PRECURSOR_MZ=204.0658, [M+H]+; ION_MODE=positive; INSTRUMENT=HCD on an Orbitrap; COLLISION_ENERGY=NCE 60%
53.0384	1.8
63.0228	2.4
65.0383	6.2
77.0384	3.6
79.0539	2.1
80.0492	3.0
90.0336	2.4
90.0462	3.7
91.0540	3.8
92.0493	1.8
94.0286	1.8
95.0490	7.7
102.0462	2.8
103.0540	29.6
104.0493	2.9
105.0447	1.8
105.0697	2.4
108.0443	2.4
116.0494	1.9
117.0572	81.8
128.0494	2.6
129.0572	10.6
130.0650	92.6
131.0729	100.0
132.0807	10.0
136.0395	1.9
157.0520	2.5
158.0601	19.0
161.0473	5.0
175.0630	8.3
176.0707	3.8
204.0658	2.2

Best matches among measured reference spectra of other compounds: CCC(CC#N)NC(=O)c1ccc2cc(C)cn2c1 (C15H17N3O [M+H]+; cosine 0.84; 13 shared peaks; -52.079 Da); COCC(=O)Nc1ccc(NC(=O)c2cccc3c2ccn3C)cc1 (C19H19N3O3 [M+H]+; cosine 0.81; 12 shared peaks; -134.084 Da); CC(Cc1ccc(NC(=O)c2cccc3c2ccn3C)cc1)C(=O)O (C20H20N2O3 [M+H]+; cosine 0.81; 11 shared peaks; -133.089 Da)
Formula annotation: C11H9NO3
From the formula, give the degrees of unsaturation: 8
Elucidated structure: Cc1nc(-c2ccco2)ccc1C(=O)O
